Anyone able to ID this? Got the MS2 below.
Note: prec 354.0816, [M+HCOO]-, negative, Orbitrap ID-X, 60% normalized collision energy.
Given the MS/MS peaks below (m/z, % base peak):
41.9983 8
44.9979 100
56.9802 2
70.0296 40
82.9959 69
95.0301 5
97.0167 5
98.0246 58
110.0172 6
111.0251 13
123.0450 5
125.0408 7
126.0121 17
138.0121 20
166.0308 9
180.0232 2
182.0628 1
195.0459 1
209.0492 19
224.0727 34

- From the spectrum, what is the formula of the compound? C15H16FNO3S
- Proposed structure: COc1ccc(C(=O)NCC(C)(O)c2cccs2)cc1F
